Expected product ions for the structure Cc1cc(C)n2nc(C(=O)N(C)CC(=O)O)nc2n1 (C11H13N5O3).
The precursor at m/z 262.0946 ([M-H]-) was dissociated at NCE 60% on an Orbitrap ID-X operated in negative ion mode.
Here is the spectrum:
medium, 5–30 %:
41.014, 105.045, 147.067 [C7H7N4-]
strong, > 30 %:
66.009
